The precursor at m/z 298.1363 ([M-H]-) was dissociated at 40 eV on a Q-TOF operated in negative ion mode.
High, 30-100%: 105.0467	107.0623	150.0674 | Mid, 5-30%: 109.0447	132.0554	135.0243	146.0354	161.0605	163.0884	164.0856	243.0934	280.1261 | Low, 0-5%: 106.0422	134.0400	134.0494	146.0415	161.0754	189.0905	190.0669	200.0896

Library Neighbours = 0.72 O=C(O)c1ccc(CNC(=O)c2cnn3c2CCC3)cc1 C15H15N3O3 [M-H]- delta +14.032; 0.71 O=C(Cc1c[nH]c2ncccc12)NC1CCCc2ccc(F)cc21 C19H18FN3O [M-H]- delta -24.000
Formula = C17H18FN3O
Smiles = c1cc(F)ccc1CC1(NC(=O)c2n[nH]c3c2CCC3)CC1
